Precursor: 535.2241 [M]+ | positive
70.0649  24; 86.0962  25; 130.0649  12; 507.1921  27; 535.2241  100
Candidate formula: C33H31N2O5+. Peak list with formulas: 507.1921 C31H27N2O5+, 130.0649 C9H8N+, 86.0962 C5H12N+, 70.0649 C4H8N+. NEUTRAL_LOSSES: C2H4 (ethylene) to 507.1921. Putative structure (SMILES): c1cc(C(=O)O)cc(C2=c3cc4c5c(c3Oc3c2cc2c6c3CCCN6CCC2)CCC[N+]=5CCC4)c1C(=O)O. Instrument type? Orbitrap ID-X. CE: merged NCE 20/60/75.
